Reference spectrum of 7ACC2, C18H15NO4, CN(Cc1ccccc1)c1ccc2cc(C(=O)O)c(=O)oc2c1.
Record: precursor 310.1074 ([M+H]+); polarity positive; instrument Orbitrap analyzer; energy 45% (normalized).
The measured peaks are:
M/Z: 91.054,218.045,292.097,310.108
relative abundance: 100,3,7,3
